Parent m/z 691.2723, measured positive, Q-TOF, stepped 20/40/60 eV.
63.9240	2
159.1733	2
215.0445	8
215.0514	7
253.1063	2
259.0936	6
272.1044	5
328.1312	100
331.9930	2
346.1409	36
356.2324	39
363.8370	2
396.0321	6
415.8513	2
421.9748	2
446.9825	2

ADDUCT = [2M+H]+
FORMULA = C17H19N3O5
FRAGMENTS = 346.1409 C17H20N3O5+; 328.1312 C17H18N3O4+; 215.0445 C11H7N2O3+
SMILES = COCC1CN(C(=O)c2cc(C(=O)O)nn2-c2ccccc2)CCO1
